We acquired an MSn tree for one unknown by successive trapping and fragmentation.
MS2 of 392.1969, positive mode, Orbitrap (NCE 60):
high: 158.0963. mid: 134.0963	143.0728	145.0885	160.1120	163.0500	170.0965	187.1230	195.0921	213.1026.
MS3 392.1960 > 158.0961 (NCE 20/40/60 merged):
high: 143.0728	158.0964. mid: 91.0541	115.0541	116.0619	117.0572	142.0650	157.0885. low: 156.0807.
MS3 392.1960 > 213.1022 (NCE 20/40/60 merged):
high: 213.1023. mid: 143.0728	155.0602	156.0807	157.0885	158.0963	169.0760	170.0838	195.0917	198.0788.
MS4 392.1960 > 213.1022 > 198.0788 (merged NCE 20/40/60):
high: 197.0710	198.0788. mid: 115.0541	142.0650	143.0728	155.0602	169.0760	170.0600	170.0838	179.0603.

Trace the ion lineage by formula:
C23H26N3O3+ -(C12H14N2O3)-> C11H12N+
C23H26N3O3+ -(C10H13NO2)-> C13H13N2O+ -(CH3)-> C12H10N2O+
Determine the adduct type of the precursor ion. [M+H]+
Give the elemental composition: C23H25N3O3
Structural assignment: C(=O)(Cc1ccc(NC(=O)N2CCc3cn(C)c4cccc(c34)C2)cc1)OCC
Compound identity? ETHYL 2-(4-{[(1-METHYL-1,3,4,6-TETRAHYDRO-5H-AZEPINO[5,4,3-CD]INDOL-5-YL)CARBONYL]AMINO}PHENYL)ACETATE
